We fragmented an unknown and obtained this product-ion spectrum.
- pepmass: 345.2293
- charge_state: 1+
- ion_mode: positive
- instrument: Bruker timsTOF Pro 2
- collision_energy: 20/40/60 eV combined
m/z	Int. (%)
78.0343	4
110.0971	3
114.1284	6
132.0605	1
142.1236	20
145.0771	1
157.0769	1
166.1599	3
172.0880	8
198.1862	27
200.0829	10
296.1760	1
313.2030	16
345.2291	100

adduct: [M+H]+
formula: C19H28N4O2
rdbe: 8
groups: methoxy; tertiary amine; pyridine; piperidine
smiles: COC1(c2nc(-c3ccccn3)no2)CCN(CCC(C)(C)C)CC1
